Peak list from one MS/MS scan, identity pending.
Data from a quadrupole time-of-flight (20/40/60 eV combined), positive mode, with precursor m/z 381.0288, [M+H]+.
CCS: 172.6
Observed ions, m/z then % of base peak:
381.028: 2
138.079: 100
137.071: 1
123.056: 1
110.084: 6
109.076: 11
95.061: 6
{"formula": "C14H12ClF3N2O3S", "smiles": "Cc1ccn(C)c(=O)c1NS(=O)(=O)c1cc(C(F)(F)F)ccc1Cl", "name": "2-chloro-N-(1,4-dimethyl-2-oxo-1,2-dihydropyridin-3-yl)-5-(trifluoromethyl)benzene-1-sulfonamide"}
